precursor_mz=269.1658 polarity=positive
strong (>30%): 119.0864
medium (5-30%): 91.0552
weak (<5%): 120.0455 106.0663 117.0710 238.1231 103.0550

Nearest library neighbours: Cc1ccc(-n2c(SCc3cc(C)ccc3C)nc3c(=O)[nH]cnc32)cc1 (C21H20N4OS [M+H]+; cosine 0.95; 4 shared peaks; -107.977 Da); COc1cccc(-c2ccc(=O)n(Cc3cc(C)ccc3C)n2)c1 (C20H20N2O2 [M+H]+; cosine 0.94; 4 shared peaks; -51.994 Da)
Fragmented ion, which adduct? [M+H]+
Formulas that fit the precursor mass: C17H20N2O (+3.6 ppm), C11H22F2N2O3 (-4.9 ppm), C13H26ClFO2 (-7.5 ppm), C14H24N2OS (-9.0 ppm); 14 CHNOPSFCl formulas within 10 ppm
What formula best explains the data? C17H20N2O
Fragment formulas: 120.0455 C7H6NO+, 119.0864 C9H11+, 117.0710 C9H9+, 106.0663 C7H8N+, 91.0552 C7H7+
Motif-indicating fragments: 91.0552 = benzyl/tropylium
Structural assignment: CNC(=O)c1ccc(NCc2ccc(C)c(C)c2)cc1
Instrument: Bruker timsTOF Pro 2
CE: 40 eV
Collision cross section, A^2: 174.0
